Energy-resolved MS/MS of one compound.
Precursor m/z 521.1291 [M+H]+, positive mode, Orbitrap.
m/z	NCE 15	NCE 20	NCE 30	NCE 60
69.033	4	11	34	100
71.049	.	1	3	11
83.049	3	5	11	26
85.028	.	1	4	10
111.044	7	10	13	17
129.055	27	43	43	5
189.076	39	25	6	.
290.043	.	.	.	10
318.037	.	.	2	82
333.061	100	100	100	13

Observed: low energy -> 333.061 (C16H13O8+) base peak; high energy -> 69.033 (C4H5O+) base peak.
What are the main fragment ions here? 333.061 C16H13O8+, 318.037 C15H10O8+, 290.043 C14H10O7+, 189.076 C8H13O5+, 129.055 C6H9O3+, 111.044 C6H7O2+, 85.028 C4H5O2+, 83.049 C5H7O+
What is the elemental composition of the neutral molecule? C24H24O13
Class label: Phenylpropanoids and polyketides > Flavonoids > Flavonoid glycosides
Compound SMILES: COc1c(O)cc(-c2oc3cc(O)cc(O)c3c(=O)c2OC2OC(C)C(OC(C)=O)C(O)C2O)cc1O
